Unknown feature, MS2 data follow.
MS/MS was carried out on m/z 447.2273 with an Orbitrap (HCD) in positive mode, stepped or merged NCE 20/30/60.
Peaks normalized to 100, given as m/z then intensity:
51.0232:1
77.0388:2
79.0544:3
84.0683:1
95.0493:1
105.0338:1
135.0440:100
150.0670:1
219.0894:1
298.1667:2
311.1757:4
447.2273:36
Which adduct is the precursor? [M+H]+. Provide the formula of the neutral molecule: C27H30N2O4. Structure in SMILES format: c1cc(-c2ccccc2)ccc1OCC(O)CN1CCN(Cc2ccc3c(c2)OCO3)CC1. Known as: 1-[4-(1,3-benzodioxol-5-ylmethyl)piperazin-1-yl]-3-(biphenyl-4-yloxy)propan-2-ol.
